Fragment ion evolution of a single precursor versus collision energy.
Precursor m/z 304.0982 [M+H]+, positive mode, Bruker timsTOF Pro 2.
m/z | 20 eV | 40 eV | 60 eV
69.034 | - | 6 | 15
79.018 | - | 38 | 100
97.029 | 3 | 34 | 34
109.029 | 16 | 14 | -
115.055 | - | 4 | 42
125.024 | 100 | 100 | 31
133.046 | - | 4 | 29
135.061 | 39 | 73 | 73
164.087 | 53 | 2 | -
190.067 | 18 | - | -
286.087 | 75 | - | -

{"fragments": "286.087 C16H13FNO3+, 190.067 C11H9FNO+, 164.087 C10H11FN+, 135.061 C9H8F+, 133.046 C9H6F+, 115.055 C9H7+, 97.029 C5H5O2+, 79.018 C5H3O+", "formula": "C16H14FNO4", "smiles": "O=C(O)c1ccc(CNC(=O)C2CCc3cc(F)ccc32)o1"}
